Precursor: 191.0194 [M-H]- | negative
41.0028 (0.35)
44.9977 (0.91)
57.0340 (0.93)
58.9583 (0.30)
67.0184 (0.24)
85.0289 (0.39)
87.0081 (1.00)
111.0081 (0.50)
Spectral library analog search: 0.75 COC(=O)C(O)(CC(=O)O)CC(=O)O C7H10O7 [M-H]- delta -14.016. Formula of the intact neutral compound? C6H8O7. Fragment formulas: 87.0081 C3H3O3-; 57.0340 C3H5O-; 44.9977 CHO2-. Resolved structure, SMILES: O=C(O)CC(O)(CC(=O)O)C(=O)O. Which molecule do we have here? citric acid. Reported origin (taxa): Caenorhabditis elegans, Aronia melanocarpa and others. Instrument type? Orbitrap ID-X. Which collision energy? 60% (normalized).
